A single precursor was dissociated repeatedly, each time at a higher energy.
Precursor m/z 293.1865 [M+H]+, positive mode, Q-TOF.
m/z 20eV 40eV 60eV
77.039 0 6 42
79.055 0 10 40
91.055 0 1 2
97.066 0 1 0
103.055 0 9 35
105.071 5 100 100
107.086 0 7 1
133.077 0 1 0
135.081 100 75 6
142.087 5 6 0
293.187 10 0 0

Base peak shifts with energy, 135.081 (C9H11O+) first, then 105.071 (C8H9+) at the top of the ramp.
1. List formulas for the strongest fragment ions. 135.081 C9H11O+, 105.071 C8H9+, 103.055 C8H7+, 79.055 C6H7+, 77.039 C6H5+
2. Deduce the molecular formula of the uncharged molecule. C16H24N2O3
3. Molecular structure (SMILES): COc1cc(C)ccc1CNC(=O)C1(CN)CCOCC1
